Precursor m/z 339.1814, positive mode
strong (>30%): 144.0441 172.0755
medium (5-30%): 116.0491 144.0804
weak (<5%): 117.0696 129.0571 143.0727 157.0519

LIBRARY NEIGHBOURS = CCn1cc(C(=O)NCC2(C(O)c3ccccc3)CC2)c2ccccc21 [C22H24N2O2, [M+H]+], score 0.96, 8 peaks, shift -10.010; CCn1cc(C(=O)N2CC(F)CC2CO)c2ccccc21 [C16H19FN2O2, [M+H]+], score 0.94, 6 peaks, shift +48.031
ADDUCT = [M+H]+
FORMULA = C19H22N4O2
FRAGMENTS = 172.0755 C11H10NO+; 144.0804 C10H10N+; 144.0441 C9H6NO+
SMILES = C1(c2nc(C)no2)CCCN(C(=O)c2cn(CC)c3ccccc23)C1
INSTRUMENT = Orbitrap ID-X
COLLISION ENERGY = NCE 60
